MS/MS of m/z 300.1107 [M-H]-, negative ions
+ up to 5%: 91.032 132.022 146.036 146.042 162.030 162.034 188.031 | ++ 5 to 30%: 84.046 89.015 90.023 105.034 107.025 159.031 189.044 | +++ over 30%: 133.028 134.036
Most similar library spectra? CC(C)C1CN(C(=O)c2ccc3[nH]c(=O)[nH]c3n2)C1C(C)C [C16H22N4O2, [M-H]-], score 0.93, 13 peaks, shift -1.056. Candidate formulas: C9H18F3N5OS (-1.5 ppm), C14H15N5O3 (+1.6 ppm), C8H17F2N5O5 (-6.0 ppm); 33 CHNOPSFCl formulas within 10 ppm. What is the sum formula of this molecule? C14H15N5O3. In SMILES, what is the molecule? O=C(c1ccc2[nH]c(=O)[nH]c2n1)N1CCN(C(=O)C2CC2)C1. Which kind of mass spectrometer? Bruker timsTOF Pro 2. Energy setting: 60 eV. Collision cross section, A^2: 176.1.
